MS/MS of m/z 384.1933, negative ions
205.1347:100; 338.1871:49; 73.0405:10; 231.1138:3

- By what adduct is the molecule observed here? [M+HCOO]-
- So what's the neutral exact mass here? 339.1947
- Formula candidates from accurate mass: C20H25N3O2 (+1.2 ppm), C18H30NO3P (-3.6 ppm), C12H30ClN7S (-6.2 ppm); 29 CHNOPSFCl formulas within 10 ppm
- Identify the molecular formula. C20H25N3O2
- Which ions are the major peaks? 338.1871 C20H24N3O2-, 205.1347 C12H17N2O-, 73.0405 C2H5N2O-
- Count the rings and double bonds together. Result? 10
- Identify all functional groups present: amide, urea, benzene ring
- Structure, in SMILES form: Cc1ccc(C)c(C(C)NC(=O)CNC(=O)NCc2ccccc2)c1
- MS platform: Bruker timsTOF Pro 2
- CE: stepped 20/40/60 eV
- Collision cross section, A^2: 195.5
